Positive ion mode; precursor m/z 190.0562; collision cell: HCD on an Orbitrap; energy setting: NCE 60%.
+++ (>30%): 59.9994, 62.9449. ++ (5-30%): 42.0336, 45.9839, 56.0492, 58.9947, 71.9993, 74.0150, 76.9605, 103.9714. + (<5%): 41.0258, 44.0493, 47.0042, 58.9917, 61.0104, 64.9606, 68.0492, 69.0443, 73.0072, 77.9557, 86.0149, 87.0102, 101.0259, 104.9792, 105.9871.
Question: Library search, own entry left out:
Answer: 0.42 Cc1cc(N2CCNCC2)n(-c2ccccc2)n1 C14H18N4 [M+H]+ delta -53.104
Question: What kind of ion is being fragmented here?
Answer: [M+H]+
Question: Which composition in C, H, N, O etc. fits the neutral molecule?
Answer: C6H12N3PS
Question: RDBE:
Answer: 3
Question: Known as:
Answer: thiotepa
Question: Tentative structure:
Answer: S=P(N1CC1)(N1CC1)N1CC1
